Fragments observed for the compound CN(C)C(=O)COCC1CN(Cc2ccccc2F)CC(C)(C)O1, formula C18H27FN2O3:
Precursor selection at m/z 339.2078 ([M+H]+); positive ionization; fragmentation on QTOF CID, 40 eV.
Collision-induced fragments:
Large, 30-100% at m/z 109.045.
Medium, 5-30% at m/z 84.081 / 86.060 / 104.071 / 126.092 / 146.082 / 164.088.
Small, 0-5% at m/z 109.089.
Ion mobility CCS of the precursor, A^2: 179.0
